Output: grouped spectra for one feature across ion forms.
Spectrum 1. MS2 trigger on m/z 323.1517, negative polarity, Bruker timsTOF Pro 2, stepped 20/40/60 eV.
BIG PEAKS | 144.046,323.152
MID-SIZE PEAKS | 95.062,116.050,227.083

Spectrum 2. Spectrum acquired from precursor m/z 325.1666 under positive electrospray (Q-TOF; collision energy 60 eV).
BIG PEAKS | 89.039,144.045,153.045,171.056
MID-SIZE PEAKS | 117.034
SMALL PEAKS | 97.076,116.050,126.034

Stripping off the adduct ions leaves 324.1590 from 323.1517 as [M-H]-; 324.1593 from 325.1666 as [M+H]+.
Formula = C18H20N4O2
Fragments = from the [M-H]- precursor, 227.083 C13H11N2O2-; 144.046 C9H6NO-; 116.050 C8H6N-; 95.062 C5H7N2-
Smiles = Cc1cc(C)n(CC(C)NC(=O)c2cc3ccccc3c(=O)[nH]2)n1
